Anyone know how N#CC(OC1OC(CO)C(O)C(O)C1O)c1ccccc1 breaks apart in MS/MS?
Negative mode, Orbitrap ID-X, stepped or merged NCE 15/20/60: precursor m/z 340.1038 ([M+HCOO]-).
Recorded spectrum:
{44.998, 1000}|{71.014, 75}|{85.029, 50}|{101.024, 74}|{161.046, 646}|
{188.056, 175}|{294.097, 56}|{340.102, 69}
